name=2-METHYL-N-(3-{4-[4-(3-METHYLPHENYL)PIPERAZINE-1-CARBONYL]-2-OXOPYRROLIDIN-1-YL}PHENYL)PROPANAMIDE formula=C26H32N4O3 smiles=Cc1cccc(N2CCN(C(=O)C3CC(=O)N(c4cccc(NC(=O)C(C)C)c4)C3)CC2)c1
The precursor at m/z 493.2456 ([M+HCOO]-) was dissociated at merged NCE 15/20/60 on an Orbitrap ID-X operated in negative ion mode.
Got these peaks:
strong (>30%): 44.9976 447.2391 [C26H31N4O3-]
medium (5-30%): 132.0811 257.1292 [C15H17N2O2-] 271.1075 [C15H15N2O3-]
